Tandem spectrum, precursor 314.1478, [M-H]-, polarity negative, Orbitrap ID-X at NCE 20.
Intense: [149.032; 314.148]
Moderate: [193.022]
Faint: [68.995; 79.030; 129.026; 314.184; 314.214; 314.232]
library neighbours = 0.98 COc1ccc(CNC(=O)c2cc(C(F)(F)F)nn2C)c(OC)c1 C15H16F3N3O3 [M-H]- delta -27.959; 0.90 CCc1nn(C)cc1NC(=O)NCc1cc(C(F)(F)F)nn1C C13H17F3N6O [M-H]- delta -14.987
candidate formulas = C9H22FN5O6 (-1.1 ppm), C15H20F3N3O (-2.4 ppm), C12H21N5O5 (+2.6 ppm), C15H26ClN3S (+4.7 ppm); 15 CHNOPSFCl formulas within 5 ppm
formula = C15H20F3N3O
smiles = CC(NC(=O)c1cc(C(F)(F)F)nn1C)C1CC2CCC1C2
